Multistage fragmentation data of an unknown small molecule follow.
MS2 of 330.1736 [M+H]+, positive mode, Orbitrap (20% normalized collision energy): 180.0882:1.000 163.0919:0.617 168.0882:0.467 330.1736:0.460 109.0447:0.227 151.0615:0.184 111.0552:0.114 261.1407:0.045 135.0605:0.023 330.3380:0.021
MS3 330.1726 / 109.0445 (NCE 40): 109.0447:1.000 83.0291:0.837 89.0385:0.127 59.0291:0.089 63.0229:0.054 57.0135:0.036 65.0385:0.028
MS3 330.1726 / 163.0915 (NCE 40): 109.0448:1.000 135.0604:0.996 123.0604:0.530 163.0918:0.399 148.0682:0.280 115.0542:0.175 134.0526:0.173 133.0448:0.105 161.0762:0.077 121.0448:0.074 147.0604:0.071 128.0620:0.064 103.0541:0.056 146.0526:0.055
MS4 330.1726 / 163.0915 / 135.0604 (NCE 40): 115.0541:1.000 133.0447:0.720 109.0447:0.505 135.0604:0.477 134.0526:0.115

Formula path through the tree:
C17H21FN5O+, minus C10H15N5O gives C7H6F+
C17H21FN5O+, minus C6H9N5O gives C11H12F+, minus C2H4 gives C9H8F+
formula: C17H20FN5O
smiles: C(c1ccc(F)cc1)C1(CNC(=O)N2CCn3ncnc3C2)CC1
